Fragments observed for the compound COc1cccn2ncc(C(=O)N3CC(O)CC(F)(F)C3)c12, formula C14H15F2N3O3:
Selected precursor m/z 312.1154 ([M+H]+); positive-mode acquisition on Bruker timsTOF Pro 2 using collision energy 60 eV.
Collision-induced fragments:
30-100% | 104.0373,132.0321,160.0271,175.0505
5-30% | 77.0266
0-5% | 76.0189,80.0501,92.0498,117.0451,120.0446
